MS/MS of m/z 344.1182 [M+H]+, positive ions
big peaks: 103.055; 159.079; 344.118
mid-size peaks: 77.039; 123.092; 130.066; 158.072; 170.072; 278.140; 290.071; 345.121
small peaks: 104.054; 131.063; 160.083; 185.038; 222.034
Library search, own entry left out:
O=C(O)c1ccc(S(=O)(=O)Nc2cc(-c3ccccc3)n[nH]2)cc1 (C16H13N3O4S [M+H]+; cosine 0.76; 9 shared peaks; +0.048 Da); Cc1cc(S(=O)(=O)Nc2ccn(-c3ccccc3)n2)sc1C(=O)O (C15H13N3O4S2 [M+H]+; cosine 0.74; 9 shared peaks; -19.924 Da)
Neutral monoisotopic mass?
343.1103
Chemical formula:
C16H17N5O2S
Which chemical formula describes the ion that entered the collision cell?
C16H18N5O2S+
Interpreted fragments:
158.072 C9H8N3+, 123.092 C7H11N2+, 77.039 C6H5+
What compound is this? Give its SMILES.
O=S(=O)(Nc1cc(-c2ccccc2)n[nH]1)c1cnn(C2CCC2)c1
Instrument:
Bruker timsTOF Pro 2
CE:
stepped 20/40/60 eV
CCS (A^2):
189.6
